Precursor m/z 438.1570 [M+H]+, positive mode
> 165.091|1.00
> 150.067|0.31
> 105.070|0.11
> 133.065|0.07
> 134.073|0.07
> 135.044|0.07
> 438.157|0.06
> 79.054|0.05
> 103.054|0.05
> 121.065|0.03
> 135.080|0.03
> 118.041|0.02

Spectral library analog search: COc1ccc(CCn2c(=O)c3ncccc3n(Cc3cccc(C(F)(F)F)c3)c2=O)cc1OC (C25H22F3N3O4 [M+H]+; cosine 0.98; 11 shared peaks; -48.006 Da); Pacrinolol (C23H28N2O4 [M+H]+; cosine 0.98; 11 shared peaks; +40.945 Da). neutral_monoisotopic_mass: 437.1499. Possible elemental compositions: C22H20FN5O4 (-0.5 ppm), C18H24F4N3O3P (+1.3 ppm), C19H26F3NO5S (+3.1 ppm), C18H29Cl2F4NO2 (-3.3 ppm); 97 CHNOPSFCl formulas within 5 ppm. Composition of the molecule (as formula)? C22H20FN5O4. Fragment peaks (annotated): 165.091 C10H13O2+; 135.044 C8H7O2+; 133.065 C9H9O+; 105.070 C8H9+; 79.054 C6H7+. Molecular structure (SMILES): COc1ccc(CCNc2ncc3c(=O)n(-c4cccc(F)c4)c(=O)[nH]c3n2)cc1OC. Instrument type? Orbitrap ID-X. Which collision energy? NCE 20/30/60 merged.
